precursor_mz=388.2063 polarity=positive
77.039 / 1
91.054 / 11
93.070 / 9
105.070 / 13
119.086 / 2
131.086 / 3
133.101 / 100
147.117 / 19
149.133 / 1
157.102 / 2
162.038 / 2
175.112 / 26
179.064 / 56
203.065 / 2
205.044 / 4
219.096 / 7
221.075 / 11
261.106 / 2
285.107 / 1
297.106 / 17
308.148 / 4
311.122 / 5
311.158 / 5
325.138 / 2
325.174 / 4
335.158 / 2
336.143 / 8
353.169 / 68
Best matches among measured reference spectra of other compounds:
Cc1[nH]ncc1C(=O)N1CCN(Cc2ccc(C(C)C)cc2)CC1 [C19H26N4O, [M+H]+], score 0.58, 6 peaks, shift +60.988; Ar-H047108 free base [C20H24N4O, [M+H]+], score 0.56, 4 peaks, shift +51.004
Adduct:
[M+NH4]+
Identify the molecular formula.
C21H26N2O2S
What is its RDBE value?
10
Write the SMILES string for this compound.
N#Cc1c(NC(=O)CC23CC4CC(CC(O)(C4)C2)C3)sc2c1CCCC2
Which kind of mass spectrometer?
Bruker timsTOF Pro 2
Which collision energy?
40 eV
CCS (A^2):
198.6
